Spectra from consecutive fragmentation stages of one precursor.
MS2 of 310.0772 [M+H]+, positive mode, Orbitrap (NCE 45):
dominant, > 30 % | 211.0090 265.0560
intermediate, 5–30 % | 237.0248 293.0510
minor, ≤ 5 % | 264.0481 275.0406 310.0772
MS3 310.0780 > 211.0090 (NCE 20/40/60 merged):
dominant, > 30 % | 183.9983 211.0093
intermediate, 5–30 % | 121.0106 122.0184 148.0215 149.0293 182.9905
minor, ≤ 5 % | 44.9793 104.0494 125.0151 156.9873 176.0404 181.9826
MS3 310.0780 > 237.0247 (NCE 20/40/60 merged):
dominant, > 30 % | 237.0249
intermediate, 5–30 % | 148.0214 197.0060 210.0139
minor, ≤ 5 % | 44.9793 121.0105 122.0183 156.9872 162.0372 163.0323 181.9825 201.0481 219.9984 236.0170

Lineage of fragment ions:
C14H17ClN3OS+ -(C5H9NO)-> C9H8ClN2S+
C14H17ClN3OS+ -(C3H7NO)-> C11H10ClN2S+
FORMULA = C14H16ClN3OS
SMILES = c1c(Cl)cc2sc(N3CCC(C(N)=O)CC3)nc2c1C
